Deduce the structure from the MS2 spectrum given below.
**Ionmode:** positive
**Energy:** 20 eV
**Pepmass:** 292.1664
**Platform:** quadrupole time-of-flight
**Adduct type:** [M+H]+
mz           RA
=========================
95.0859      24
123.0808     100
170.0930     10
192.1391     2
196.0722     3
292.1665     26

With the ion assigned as [M+H]+, the free molecule has mass 292.1664 - 1.0073 = 291.1591.
My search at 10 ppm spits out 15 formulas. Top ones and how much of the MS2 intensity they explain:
C8H21N9OS +0.5 ppm, 100%
C15H21N3O3 +2.9 ppm, 100%
C10H22ClN7O +5.8 ppm, 100%
C9H22N7O2P +6.4 ppm, 100%
Parsimony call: C15H21N3O3 (+2.9 ppm, RDBE 7) beats C8H21N9OS, which covers the fragments equally but needs more heteroatom kinds.
My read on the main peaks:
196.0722 C8H10N3O3+, loss of C7H12
170.0930 C7H12N3O2+, loss of C8H10O
123.0808 C8H11O+, loss of C7H11N3O2
95.0859 C7H11+, loss of C8H11N3O3
Confirmed: CC(C(=O)NC1COCC1Oc1cn[nH]c1)=C1CCCC1 (C15H21N3O3).
